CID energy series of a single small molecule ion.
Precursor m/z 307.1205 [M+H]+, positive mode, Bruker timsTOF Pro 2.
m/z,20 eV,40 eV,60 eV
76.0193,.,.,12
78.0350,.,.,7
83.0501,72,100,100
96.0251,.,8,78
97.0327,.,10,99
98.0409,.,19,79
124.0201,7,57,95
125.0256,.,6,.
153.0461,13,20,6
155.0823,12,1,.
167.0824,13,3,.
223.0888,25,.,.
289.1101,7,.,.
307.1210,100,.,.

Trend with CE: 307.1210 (C14H16FN4O3+) dominant early, 83.0501 (C5H7O+) dominant late.
Q: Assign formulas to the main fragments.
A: 223.0888 C11H12FN2O2+, 153.0461 C7H6FN2O+, 124.0201 C6H3FNO+, 98.0409 C5H5FN+, 97.0327 C5H4FN+, 96.0251 C5H3FN+, 83.0501 C5H7O+
Q: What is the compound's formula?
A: C14H15FN4O3
Q: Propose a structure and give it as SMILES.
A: Cc1noc(C2OCCC2CNC(=O)c2ccncc2F)n1
Q: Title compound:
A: 3-fluoro-N-{[(2S,3S)-2-(3-methyl-1,2,4-oxadiazol-5-yl)oxolan-3-yl]methyl}pyridine-4-carboxamide
